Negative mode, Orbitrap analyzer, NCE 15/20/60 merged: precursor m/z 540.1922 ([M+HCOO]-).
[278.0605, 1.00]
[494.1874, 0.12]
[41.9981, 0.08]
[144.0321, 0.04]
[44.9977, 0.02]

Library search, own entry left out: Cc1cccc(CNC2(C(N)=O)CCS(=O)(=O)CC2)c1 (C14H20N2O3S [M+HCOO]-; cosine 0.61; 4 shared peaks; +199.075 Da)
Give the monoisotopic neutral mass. 495.1940
Formulas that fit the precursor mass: C25H29N5O4S (-0.1 ppm), C24H37Cl2F2NOS (-0.2 ppm), C20H36Cl2N5O3P (+1.4 ppm); 141 CHNOPSFCl formulas within 5 ppm
What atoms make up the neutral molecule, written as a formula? C25H29N5O4S
Assigned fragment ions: 494.1874 C25H28N5O4S-, 278.0605 C12H12N3O3S-, 41.9981 CNO-
Resolved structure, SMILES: O=C(NCCCN1CCCc2ccccc21)c1nnc(-c2ccc(S(=O)(=O)N3CCCC3)cc2)o1
